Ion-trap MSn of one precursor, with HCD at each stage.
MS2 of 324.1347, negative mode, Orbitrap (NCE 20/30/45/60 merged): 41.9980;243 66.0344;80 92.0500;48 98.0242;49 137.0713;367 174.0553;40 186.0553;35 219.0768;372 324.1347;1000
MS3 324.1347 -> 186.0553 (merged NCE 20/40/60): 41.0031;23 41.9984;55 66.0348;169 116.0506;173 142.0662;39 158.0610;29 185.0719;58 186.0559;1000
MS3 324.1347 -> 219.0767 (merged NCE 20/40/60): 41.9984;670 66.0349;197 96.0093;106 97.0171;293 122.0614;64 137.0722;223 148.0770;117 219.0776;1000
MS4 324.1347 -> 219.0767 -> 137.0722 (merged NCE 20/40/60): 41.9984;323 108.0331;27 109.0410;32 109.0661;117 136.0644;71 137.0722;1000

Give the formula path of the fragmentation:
C18H18N3O3- -(C7H10N2O)-> C11H8NO2-
C18H18N3O3- -(C7H7N)-> C11H11N2O3- -(C4H2O2)-> C7H9N2O-
- What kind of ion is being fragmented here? [M-H]-
- Formula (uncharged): C18H19N3O3
- Name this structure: 5-oxo-1-phenyl-N-(4,5,6,7-tetrahydro-2,1-benzoxazol-3-yl)pyrrolidine-3-carboxamide
- Molecular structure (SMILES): O=C(Nc1onc2c1CCCC2)C1CC(=O)N(c2ccccc2)C1
